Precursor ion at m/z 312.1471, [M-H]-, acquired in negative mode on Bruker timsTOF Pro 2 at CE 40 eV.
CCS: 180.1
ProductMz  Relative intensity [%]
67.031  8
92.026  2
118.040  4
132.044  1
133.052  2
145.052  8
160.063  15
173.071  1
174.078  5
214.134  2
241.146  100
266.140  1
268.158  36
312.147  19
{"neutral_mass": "313.1539", "formula": "C16H19N5O2", "neutral_losses": "CO2 (carbon dioxide) to 268.158", "groups": "carboxylic acid, pyrazole", "smiles": "O=C(O)C1CC2CCC1CN(c1cncc(-n3cccn3)n1)C2"}
